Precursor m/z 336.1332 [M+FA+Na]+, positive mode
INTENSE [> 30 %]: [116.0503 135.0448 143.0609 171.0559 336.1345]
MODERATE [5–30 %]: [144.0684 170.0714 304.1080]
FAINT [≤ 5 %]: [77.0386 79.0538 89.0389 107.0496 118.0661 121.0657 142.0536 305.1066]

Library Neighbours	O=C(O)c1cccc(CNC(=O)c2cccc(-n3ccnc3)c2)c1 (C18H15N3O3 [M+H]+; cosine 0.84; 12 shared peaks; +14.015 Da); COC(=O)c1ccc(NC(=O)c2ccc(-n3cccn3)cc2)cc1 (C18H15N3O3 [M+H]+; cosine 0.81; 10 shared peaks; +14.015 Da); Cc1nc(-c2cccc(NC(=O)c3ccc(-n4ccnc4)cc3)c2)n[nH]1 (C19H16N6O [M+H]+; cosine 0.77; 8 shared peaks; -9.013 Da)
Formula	C16H17N3O
Name	2-methyl-6-[2-(pyridin-4-yl)pyrrolidine-1-carbonyl]pyridine
Smiles	Cc1cccc(C(=O)N2CCCC2c2ccncc2)n1
Instrument	Bruker timsTOF Pro 2
Collision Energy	20/40/60 eV combined
Ccs	175.6
